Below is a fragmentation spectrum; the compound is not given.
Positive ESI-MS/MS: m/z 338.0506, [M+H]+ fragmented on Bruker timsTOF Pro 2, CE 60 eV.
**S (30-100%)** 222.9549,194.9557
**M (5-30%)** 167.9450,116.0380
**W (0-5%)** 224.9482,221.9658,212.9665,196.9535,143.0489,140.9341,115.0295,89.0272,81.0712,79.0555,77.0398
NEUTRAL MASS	337.0426
PRECURSOR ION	C14H17BrN3O2+
FRAGMENTS	194.9557 C7H4BrN2+; 116.0380 C7H4N2+; 79.0555 C6H7+
DIAGNOSTIC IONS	77.0398 = phenyl
FORMULA	C14H16BrN3O2
RDBE	8
GROUPS	amide; alcohol; benzene ring; imidazole; aryl bromide
SMILES	O=C(NCC1(CCO)CC1)c1cc(Br)cc2[nH]cnc12
